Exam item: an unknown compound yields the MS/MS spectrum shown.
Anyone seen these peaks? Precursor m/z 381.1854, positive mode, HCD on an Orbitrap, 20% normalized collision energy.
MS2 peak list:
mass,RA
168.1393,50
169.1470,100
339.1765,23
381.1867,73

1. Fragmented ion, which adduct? [M+H]+
2. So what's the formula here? C19H28N2O4S
3. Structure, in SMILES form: CC(=O)Nc1cc(S(=O)(=O)N2CCCC(CC3CCOC3)C2)ccc1C
